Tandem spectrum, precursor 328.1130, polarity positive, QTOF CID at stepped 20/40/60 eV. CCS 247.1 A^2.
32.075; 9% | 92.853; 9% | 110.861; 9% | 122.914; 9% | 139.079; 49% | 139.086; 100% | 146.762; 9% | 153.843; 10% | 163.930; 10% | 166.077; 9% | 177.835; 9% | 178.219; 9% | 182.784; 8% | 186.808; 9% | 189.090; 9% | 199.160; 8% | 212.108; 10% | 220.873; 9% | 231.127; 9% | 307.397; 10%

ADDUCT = [M+H]+
CANDIDATE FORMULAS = C14H18FN3O3S (+1.3 ppm), C14H21ClF3NS (+6.7 ppm), C14H13N7O3 (-6.9 ppm), C7H18F4N5O3P (-8.0 ppm); 56 CHNOPSFCl formulas within 10 ppm
FORMULA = C14H18FN3O3S
PRECURSOR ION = C14H19FN3O3S+
SMILES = COc1cn(C)nc1C(C)NS(=O)(=O)c1ccc(F)cc1C
